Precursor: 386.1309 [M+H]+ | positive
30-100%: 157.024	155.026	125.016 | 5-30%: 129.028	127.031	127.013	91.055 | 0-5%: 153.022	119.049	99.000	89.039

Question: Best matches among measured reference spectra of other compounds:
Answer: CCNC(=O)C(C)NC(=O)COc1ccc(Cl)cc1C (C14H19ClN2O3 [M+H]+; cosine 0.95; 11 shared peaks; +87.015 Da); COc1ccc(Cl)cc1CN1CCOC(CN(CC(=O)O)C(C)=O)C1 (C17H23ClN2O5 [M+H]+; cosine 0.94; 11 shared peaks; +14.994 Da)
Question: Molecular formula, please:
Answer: C17H24ClN3O3S
Question: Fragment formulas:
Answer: 155.026 C8H8ClO+; 127.031 C7H8Cl+; 125.016 C7H6Cl+; 91.055 C7H7+; 89.039 C7H5+
Question: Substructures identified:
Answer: methoxy; sulfonamide; benzene ring; pyrazole; aryl chloride
Question: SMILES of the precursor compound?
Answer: CCN(CC)S(=O)(=O)c1c(C)nn(Cc2c(Cl)cccc2OC)c1C
Question: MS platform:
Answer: Bruker timsTOF Pro 2
Question: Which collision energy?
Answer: 40 eV
Question: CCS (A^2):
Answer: 184.7
